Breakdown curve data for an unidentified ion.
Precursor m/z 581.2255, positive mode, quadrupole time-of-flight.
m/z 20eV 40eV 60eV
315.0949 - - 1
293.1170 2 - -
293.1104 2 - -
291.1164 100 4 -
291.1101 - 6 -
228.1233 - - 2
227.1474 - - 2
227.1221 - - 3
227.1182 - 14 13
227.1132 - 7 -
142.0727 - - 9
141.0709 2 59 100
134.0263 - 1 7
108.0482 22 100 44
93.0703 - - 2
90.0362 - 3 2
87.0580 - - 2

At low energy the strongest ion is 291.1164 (C15H19N2O2S+), but at high energy 141.0709 (C11H9+) outgrows it.
Question: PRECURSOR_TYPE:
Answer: [2M+H]+
Question: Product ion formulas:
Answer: 291.1164 C15H19N2O2S+, 227.1182 C14H15N2O+, 141.0709 C11H9+, 108.0482 C3H10NOS+
Question: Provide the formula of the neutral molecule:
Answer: C15H18N2O2S
Question: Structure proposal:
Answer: CS(=O)CCNC(=O)NCc1ccc2ccccc2c1
